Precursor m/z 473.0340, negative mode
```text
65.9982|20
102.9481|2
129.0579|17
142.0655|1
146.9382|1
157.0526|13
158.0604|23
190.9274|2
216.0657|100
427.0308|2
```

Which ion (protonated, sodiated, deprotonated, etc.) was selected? [M+HCOO]-
If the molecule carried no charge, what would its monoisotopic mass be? 428.0372
What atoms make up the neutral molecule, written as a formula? C20H17BrN2O4
What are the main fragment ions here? 216.0657 C12H10NO3-; 158.0604 C10H8NO-; 157.0526 C10H7NO-; 129.0579 C9H7N-
Detected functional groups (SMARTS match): ester, amide, methoxy, benzene ring, pyridine, aryl bromide
Canonical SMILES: COC(=O)c1cc(OCC(=O)Nc2ccc(Br)cc2)c2cc(C)ccc2n1
Instrument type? Orbitrap ID-X, MSn scans merged into one pseudo-MS2
Collision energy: merged NCE 20/30/40/60
